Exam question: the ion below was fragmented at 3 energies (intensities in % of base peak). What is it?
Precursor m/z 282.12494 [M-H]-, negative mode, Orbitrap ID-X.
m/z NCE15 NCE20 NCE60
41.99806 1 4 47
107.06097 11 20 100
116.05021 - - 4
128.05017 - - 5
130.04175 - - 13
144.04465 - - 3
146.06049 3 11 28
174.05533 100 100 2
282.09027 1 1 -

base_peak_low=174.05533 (C10H8NO2-); base_peak_high=107.06097 (C6H7N2-)
1. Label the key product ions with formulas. 174.05533 C10H8NO2-, 146.06049 C9H8NO-, 107.06097 C6H7N2-, 41.99806 CNO-
2. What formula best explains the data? C16H17N3O2
3. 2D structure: c1ccc2c(c1)CC(O)C2NC(=O)Nc1ccncc1C
